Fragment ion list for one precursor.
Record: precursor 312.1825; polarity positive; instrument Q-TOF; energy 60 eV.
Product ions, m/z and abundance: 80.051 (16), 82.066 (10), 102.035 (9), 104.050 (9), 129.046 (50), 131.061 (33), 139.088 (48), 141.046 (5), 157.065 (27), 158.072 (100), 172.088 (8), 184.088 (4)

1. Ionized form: [M+H]+
2. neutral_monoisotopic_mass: 311.1746
3. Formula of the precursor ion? C17H22N5O+
4. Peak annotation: 172.088 C10H10N3+; 158.072 C9H8N3+; 139.088 C7H11N2O+; 131.061 C8H7N2+; 129.046 C8H5N2+; 104.050 C7H6N+; 82.066 C5H8N+; 80.051 C5H6N+
5. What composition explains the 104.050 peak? C7H6N+
6. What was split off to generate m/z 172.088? C7H12N2O
7. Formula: C17H21N5O
8. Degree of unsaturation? 10
9. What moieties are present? aniline nitrogen; urea; benzene ring; piperidine; pyrimidine
10. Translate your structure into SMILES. C1CN(c2ncnc3ccccc23)CCC1N1CCN(C)C1=O
